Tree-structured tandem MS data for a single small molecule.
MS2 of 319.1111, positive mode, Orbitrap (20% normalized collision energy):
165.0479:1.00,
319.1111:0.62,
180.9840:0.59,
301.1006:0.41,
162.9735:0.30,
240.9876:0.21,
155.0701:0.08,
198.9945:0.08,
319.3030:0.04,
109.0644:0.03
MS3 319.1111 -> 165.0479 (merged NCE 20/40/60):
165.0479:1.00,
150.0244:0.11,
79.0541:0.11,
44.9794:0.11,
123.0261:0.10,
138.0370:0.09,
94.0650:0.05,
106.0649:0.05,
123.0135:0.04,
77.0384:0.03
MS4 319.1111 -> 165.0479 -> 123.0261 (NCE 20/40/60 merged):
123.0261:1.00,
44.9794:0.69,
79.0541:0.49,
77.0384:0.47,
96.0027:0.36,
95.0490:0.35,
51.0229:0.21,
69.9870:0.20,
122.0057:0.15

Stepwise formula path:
C16H19N2O3S+ -(C8H10O3)-> C8H9N2S+ -(CH2N2)-> C7H7S+
ADDUCT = [M+H]+
FORMULA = C16H18N2O3S
SMILES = Cc1cccc2sc(NC(=O)C3CCCCC3C(=O)O)nc12
